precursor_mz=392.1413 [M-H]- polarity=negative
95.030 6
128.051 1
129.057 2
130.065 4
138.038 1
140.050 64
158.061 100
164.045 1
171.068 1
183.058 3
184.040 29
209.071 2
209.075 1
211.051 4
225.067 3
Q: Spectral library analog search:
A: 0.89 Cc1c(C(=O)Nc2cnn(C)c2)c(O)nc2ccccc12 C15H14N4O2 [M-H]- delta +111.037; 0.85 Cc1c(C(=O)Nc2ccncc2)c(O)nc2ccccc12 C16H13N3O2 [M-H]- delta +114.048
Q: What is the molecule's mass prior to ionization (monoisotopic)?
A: 393.1489
Q: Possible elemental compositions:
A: C22H20FN3O3 (-0.7 ppm), C10H23F3N7O4P (-3.9 ppm), C16H25ClFN3O5 (+4.8 ppm), C14H24F5N3O2S (-6.0 ppm), C17H20FN5O5 (+9.5 ppm); 121 CHNOPSFCl formulas within 10 ppm
Q: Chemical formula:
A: C22H20FN3O3
Q: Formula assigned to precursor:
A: C22H19FN3O3-
Q: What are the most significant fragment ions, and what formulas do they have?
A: 184.040 C11H6NO2-, 158.061 C10H8NO-, 140.050 C10H6N-
Q: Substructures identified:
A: amide; benzene ring; pyridine; piperazine; aryl fluoride
Q: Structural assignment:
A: Cc1c(C(=O)N2CCN(C(=O)c3ccc(F)cc3)CC2)c(O)nc2ccccc12
Q: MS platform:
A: Bruker timsTOF Pro 2
Q: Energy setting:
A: 60 eV
Q: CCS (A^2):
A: 198.7
